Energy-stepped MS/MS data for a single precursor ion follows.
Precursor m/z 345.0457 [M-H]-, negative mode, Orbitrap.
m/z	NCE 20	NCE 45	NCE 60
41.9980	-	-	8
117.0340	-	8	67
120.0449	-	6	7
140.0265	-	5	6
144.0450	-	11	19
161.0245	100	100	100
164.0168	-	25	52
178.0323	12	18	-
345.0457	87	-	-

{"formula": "C17H15ClN2O2S", "smiles": "Cc1cc2c(=O)n(CC(=O)Nc3cc(Cl)ccc3C)ccc2s1"}
